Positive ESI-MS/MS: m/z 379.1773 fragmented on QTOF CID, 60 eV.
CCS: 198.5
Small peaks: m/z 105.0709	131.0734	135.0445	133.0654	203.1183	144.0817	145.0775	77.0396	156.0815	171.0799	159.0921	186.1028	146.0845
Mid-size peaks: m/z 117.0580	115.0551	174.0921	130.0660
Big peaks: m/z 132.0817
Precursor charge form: [M+H]+. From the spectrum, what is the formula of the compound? C21H22N4O3. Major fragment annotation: 132.0817 C9H10N+, 117.0580 C8H7N+, 115.0551 C9H7+. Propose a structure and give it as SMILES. COc1ccc(-c2nc(CN3CCc4c(cccc4NC(C)=O)C3)no2)cc1.
